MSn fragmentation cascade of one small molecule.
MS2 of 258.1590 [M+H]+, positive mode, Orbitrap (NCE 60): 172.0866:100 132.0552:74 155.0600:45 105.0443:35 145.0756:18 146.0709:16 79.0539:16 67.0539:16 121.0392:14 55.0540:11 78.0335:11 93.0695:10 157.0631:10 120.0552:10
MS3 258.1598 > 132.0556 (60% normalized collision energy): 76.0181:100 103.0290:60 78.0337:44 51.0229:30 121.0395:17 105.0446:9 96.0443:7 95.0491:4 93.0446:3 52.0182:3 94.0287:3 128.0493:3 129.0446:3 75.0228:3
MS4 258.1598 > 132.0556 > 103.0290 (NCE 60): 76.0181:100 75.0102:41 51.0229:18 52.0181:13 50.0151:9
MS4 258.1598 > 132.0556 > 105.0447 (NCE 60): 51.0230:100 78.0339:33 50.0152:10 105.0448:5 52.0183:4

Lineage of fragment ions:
C15H20N3O+ -(C8H14O)-> C7H6N3+ -(CH3N)-> C6H3N2+
C15H20N3O+ -(C8H14O)-> C7H6N3+ -(CHN)-> C6H5N2+
1. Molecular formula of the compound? C15H19N3O
2. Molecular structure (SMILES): N#Cc1cccnc1N1CCCC1C1CCCOC1
